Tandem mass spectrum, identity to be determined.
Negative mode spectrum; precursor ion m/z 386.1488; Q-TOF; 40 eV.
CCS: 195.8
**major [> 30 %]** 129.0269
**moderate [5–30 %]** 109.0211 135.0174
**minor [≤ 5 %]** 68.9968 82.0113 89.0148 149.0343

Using [M-H]-, the arithmetic 386.1488 + 1.0073 gives 387.1561 Da for M.
Formula: C21H20F3N3O, +0.6 ppm, RDBE 12 (one of 94 candidates at 10 ppm).
My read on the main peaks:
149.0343 C5H4F3N2-, loss of C16H15NO
135.0174 C4H2F3N2-, loss of C17H17NO
129.0269 C5H3F2N2-, loss of C16H16FNO
109.0211 C5H2FN2-, loss of C16H17F2NO
89.0148 C5HN2-, loss of C16H18F3NO
Explained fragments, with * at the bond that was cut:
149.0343 *Cn1ccc(C(F)(F)F)n1
135.0174 *n1ccc(C(F)(F)F)n1
Compound: N-(3,3-diphenylpropyl)-2-[3-(trifluoromethyl)-1H-pyrazol-1-yl]acetamide. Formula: C21H20F3N3O. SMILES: O=C(Cn1ccc(C(F)(F)F)n1)NCCC(c1ccccc1)c1ccccc1.
Heads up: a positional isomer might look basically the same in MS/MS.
